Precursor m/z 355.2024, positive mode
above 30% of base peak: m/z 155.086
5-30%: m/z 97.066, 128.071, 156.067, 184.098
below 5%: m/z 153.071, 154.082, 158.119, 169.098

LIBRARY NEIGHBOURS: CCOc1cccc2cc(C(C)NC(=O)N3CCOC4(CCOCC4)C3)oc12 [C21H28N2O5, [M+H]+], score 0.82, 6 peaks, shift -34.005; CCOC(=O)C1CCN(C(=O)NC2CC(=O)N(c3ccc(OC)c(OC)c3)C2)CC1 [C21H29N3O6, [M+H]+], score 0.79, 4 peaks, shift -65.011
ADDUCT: [M+H]+
CANDIDATE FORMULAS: C21H26N2O3 (+2.2 ppm), C19H31O4P (-2.5 ppm), C11H30N8OS2 (-9.2 ppm); 44 CHNOPSFCl formulas within 10 ppm
FORMULA: C21H26N2O3
SMILES: Cc1ccc(CNC(=O)N2CCOC3(CCOCC3)C2)c2ccccc12
NAME: N-[(4-methylnaphthalen-1-yl)methyl]-1,9-dioxa-4-azaspiro[5.5]undecane-4-carboxamide
INSTRUMENT: Bruker timsTOF Pro 2
COLLISION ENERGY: 40 eV
CCS: 185.4
